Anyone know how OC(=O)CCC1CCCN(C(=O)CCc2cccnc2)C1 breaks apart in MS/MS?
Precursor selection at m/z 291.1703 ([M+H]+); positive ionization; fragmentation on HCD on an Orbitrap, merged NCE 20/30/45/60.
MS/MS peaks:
92.049;4 "C6H6N+"
96.080;57 "C6H10N+"
106.065;33 "C7H8N+"
134.060;37 "C8H8NO+"
140.107;47 "C8H14NO+"
158.117;15 "C8H16NO2+"
180.066;24
291.171;100 "C16H23N2O3+"
